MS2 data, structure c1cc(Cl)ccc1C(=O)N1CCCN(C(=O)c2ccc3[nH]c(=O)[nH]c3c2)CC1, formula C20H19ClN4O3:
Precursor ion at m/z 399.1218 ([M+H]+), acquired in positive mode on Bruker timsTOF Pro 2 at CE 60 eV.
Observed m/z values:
Large, > 30 %: 105.0453 / 133.0400 / 161.0353. Small, ≤ 5 %: 78.0346 / 110.9998 / 138.9948.
Ion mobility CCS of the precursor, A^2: 195.7
